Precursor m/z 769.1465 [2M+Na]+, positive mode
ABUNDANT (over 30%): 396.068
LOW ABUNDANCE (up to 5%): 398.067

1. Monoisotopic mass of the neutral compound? 373.0784
2. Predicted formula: C19H16FNO4S
3. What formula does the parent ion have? C38H32F2N2NaO8S2+
4. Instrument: Bruker timsTOF Pro 2
5. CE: 40 eV
6. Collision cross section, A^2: 272.9
